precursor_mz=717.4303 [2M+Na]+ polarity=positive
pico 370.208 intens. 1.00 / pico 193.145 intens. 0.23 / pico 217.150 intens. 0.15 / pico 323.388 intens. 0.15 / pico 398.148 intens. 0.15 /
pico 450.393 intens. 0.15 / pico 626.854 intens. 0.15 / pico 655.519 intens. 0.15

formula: C19H29N3O3
instrument: Bruker timsTOF Pro 2
collision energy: 40 eV
ccs: 246.7
